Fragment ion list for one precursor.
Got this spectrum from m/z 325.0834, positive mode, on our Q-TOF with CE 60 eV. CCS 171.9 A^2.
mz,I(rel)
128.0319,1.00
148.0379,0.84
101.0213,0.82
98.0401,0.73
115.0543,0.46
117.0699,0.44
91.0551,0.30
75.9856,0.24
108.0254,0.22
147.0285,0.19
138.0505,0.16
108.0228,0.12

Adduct [M+H]+ -> M = 325.0834 - 1.0073 = 324.0761 Da
formula_candidates=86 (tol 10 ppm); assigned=C12H15F3N2O3S; error=+1.8 ppm; rdbe=5
Breaking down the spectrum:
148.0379 C6H5F3N+, loss of C6H11NO3S
75.9856 CH2NOS+, loss of C11H14F3NO2
Fragment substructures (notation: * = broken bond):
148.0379 *Nc1ccc(F)c(F)c1F
Final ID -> CCCCS(=O)(=O)NCC(=O)Nc1ccc(F)c(F)c1F | C12H15F3N2O3S
